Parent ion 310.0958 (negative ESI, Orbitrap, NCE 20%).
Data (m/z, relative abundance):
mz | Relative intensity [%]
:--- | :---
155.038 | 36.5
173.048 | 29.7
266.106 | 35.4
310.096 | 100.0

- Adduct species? [M-H]-
- Best-fit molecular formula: C14H18ClN3O3
- Peak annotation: 266.106 C13H17ClN3O-; 155.038 C7H8ClN2-
- List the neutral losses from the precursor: CO2 (carbon dioxide) to 266.106
- Anyone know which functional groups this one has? carboxylic acid; amide; pyrrolidine; pyrimidine; aryl chloride
- Translate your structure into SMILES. CC(C)c1ncc(Cl)c(C(=O)N2CCC(C)(C(=O)O)C2)n1
